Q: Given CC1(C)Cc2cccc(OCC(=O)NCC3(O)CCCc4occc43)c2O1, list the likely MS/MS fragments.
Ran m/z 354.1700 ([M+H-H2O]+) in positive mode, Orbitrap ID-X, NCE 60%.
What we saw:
135.0438 = 100% / 133.0646 = 46% / 105.0697 = 39% / 147.0802 = 35% / 132.0567 = 18% / 149.0833 = 17% / 91.0540 = 13% / 119.0853 = 13% / 177.0908 = 11% / 59.0364 = 10% / 79.0540 = 9%
